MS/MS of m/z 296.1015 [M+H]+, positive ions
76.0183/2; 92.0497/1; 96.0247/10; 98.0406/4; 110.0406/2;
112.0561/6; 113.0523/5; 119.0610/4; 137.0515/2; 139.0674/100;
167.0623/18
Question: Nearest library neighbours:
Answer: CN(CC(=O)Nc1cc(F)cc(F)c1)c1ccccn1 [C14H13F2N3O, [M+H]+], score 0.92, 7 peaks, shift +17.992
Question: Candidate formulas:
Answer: C8H17N5O5S (-2.8 ppm), C9H18N3O6P (+3.1 ppm), C14H12F3N3O (+3.3 ppm), C8H14F5N3O3 (-4.4 ppm), C9H15F2N5O2S (+9.4 ppm); 35 CHNOPSFCl formulas within 10 ppm
Question: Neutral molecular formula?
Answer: C14H12F3N3O
Question: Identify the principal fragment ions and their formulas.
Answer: 167.0623 C8H8FN2O+; 112.0561 C6H7FN+; 98.0406 C5H5FN+; 96.0247 C5H3FN+
Question: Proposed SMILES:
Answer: CN(CC(=O)Nc1cc(F)cc(F)c1)c1ncccc1F
Question: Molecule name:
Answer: N-(3,5-difluorophenyl)-2-[(3-fluoropyridin-2-yl)(methyl)amino]acetamide
Question: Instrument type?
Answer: Bruker timsTOF Pro 2
Question: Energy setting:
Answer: stepped 20/40/60 eV
Question: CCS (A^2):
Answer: 165.2
